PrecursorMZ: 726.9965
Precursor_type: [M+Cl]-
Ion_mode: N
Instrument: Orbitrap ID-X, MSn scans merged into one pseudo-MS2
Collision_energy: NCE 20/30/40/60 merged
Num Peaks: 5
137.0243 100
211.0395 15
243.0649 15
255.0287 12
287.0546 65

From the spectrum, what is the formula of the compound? C28H24N2O11S4
Seeing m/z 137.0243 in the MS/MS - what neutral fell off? C21H19ClN2O8S4
Superclass/class: Diphenylethers
Tentative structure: COc1ccc(C(=O)OC2C=COC=C3C2N2C(=O)C4(OC)SSSSC2(C(=O)N4C)C3O)cc1Oc1cc(C=O)ccc1O
